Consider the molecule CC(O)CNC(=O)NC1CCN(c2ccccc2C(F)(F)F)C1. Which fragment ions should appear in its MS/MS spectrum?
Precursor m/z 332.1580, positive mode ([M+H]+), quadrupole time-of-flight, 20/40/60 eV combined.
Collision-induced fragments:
127.0395 10
145.0267 26 C7H4F3+
154.0594 26
171.0923 7
172.0463 42
174.0723 9
191.0988 8
194.0787 24
214.0848 100 C11H11F3N+
231.1113 40 C11H14F3N2+
257.0907 98 C12H12F3N2O+
272.1404 15 C15H18N3O2+
332.1593 80 C15H21F3N3O2+
CCS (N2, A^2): 170.2
